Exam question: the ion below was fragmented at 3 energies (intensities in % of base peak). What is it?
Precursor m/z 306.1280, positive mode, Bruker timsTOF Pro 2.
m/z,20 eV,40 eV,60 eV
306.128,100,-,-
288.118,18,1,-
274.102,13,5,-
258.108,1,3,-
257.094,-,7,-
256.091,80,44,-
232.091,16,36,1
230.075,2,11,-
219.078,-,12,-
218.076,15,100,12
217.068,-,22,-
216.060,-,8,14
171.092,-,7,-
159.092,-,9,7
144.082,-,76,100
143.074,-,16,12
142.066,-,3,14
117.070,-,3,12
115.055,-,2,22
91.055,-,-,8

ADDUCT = [M+H]+
FRAGMENTS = 288.118 C15H18N3OS+, 274.102 C14H16N3OS+, 256.091 C14H14N3S+, 232.091 C12H14N3S+, 230.075 C12H12N3S+, 218.076 C11H12N3S+, 216.060 C11H10N3S+, 117.070 C9H9+
FORMULA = C15H19N3O2S
NAME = (2R)-1-{[5-(2,3-dihydro-1H-inden-5-yl)-1H-1,2,4-triazol-3-yl]sulfanyl}-3-methoxypropan-2-ol
SMILES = COCC(O)CSc1n[nH]c(-c2ccc3c(c2)CCC3)n1
